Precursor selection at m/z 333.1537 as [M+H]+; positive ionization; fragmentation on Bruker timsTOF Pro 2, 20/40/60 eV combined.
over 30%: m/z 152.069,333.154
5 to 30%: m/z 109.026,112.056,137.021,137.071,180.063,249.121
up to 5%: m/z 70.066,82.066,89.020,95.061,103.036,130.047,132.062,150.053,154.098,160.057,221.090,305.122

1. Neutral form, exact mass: 332.1460
2. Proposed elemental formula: C14H19F3N4O2
3. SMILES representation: Cc1nc(C2(NC(=O)C3CN(C)CC3C(F)(F)F)CCC2)no1
